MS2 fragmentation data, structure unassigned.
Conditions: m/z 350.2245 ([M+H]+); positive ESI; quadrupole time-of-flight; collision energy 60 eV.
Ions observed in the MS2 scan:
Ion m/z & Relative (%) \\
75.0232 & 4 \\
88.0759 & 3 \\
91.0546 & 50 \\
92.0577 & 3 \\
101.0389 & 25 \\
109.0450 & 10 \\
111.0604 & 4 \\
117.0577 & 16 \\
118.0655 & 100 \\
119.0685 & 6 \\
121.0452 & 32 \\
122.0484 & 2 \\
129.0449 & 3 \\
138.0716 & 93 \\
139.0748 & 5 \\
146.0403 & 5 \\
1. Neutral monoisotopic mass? 349.2166
2. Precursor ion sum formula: C19H29FN3O2+
3. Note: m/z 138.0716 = C8H9FN+
4. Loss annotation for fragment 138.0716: C11H20N2O2
5. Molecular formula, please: C19H28FN3O2
6. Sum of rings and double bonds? 7
7. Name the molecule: 3-cyclohexyl-1-[2-(4-fluorophenyl)-2-(morpholin-4-yl)ethyl]urea
8. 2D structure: O=C(NCC(c1ccc(F)cc1)N1CCOCC1)NC1CCCCC1
